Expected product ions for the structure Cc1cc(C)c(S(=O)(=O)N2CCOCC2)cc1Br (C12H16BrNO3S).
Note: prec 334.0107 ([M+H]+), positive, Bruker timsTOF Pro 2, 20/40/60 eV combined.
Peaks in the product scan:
LARGE (above 30% of base peak): 78.0465 86.0600 [C4H8NO+] 103.0542 [C8H7+] 104.0621 [C8H8+] 182.9807 [C8H8Br+] 246.9424 [C8H8BrO2S+]
